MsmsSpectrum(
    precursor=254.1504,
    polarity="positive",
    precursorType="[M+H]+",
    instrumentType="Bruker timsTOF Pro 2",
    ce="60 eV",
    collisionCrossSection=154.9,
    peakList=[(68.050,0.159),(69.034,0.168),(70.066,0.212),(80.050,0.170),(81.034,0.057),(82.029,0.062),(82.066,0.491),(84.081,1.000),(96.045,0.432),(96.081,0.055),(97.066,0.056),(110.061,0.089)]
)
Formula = C12H19N3O3
Smiles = C1C(OC)CCCN1C(=O)NCc1ncoc1C
